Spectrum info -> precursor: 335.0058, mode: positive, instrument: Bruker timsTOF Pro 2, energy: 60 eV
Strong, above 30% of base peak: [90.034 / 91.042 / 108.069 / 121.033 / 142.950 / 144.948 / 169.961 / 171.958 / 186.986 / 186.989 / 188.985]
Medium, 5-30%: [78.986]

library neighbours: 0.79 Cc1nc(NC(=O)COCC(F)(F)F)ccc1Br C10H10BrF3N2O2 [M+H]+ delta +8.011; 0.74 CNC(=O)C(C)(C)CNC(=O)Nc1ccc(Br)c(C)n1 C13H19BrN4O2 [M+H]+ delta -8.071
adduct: [M+H]+
neutral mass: 333.9987
formula: C11H15BrN2O3S
name: N-(5-bromo-6-methylpyridin-2-yl)-4-methanesulfonylbutanamide
smiles: Cc1nc(NC(=O)CCCS(C)(=O)=O)ccc1Br
